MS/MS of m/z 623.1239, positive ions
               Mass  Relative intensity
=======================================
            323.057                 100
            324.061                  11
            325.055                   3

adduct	[2M+Na]+
formula	C13H14ClFN2O3
precursor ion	C26H28Cl2F2N4NaO6+
instrument	Bruker timsTOF Pro 2
collision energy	20 eV
ccs	233.7
